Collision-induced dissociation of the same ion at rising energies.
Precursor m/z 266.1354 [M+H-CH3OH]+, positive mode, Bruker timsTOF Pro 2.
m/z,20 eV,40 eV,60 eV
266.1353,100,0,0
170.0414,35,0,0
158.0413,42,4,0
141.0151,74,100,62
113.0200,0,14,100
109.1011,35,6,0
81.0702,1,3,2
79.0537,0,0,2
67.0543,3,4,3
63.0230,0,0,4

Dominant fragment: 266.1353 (C15H18F2NO+) at low energy, 113.0200 (C6H3F2+) at high energy.
formula	C16H21F2NO2
name	2,5-difluoro-N-{[1-(2-methoxyethyl)cyclopentyl]methyl}benzamide
smiles	COCCC1(CNC(=O)c2cc(F)ccc2F)CCCC1
